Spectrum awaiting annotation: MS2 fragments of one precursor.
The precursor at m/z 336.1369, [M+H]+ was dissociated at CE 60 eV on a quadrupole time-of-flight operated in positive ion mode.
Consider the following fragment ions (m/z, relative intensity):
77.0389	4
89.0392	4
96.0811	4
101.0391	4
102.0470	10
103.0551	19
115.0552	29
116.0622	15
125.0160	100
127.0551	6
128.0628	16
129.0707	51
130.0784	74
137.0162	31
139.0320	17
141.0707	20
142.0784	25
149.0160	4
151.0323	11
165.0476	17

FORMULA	C18H22ClNO3
SMILES	O=C(N1CC(O)C2(CC2)C1)C1(c2cccc(Cl)c2)CCOCC1
NAME	5-[4-(3-chlorophenyl)oxane-4-carbonyl]-5-azaspiro[2.4]heptan-7-ol
